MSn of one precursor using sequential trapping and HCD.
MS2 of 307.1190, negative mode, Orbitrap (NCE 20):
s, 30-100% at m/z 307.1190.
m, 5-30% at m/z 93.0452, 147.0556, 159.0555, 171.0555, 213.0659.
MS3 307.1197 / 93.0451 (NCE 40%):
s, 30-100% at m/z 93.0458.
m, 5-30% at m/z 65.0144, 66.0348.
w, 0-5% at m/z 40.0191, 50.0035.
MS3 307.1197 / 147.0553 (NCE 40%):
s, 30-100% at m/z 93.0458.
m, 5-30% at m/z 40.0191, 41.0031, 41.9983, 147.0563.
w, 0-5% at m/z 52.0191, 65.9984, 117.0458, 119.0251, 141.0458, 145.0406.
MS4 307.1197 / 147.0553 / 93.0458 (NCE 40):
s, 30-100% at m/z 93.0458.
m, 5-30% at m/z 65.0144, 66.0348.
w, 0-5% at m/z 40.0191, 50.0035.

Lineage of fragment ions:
C17H15N4O2-, minus C12H10N2O2 gives C5H5N2-
C17H15N4O2-, minus C9H8N2O gives C8H7N2O-, minus C3H2O gives C5H5N2-
1. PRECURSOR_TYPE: [M-H]-
2. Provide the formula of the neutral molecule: C17H16N4O2
3. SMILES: c1(=O)nc(CCCC(=O)Nc2ccncc2)[nH]c2ccccc12
